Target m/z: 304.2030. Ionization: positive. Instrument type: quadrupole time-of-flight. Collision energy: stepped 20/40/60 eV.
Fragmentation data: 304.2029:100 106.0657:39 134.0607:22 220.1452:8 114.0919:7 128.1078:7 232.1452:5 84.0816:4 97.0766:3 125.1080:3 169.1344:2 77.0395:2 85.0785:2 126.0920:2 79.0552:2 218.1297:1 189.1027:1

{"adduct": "[M+H]+", "neutral_mass": "303.1947", "precursor_ion": "C17H26N3O2+", "diagnostic_ions": "77.0395 = phenyl", "formula": "C17H25N3O2", "rdbe": "7", "smiles": "NC(=O)c1ccc(CN2CCN(C3CCOCC3)CC2)cc1"}
